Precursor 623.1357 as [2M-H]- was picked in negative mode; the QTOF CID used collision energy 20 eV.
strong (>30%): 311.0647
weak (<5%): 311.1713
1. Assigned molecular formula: C14H11F3N2O3
